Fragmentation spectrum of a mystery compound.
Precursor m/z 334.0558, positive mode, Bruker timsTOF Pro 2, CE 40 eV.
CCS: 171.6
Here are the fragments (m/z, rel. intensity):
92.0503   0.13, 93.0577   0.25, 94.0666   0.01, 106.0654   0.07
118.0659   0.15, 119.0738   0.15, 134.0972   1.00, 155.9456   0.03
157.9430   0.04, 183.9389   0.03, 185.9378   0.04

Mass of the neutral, [M+H]+ basis: 334.0558 - 1.0073 = 333.0485 Da
Allowing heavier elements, C15H16BrN3O fits at +2.6 ppm (RDBE 9).
Sub-formulas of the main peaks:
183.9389 C6H3BrNO+, loss of C9H14N2
134.0972 C9H12N+, loss of C6H5BrN2O
119.0738 C8H9N+, loss of C7H8BrN2O
118.0659 C8H8N+, loss of C7H9BrN2O
93.0577 C6H7N+, loss of C9H10BrN2O
92.0503 C6H6N+, loss of C9H11BrN2O
Rough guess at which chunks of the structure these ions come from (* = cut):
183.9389 *C(=O)c1cncc(Br)c1
134.0972 *C(c1ccccn1)C(C)C
93.0577 *C(*)c1ccccn1
92.0503 *C(*)c1ccccn1
Compound: 5-bromo-N-[2-methyl-1-(pyridin-2-yl)propyl]pyridine-3-carboxamide. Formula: C15H16BrN3O. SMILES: C(NC(=O)c1cncc(Br)c1)(c1ccccn1)C(C)C.
